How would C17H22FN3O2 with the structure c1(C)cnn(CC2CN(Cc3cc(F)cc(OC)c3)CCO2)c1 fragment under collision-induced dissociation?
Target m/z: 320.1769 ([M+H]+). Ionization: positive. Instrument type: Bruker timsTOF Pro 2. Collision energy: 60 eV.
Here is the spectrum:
83.0298 0.31
91.0548 0.26
95.0610 0.16
96.0374 0.25
109.0451 1.00
121.0763 0.14
139.0558 0.88
139.0870 0.17
CCS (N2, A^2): 172.5
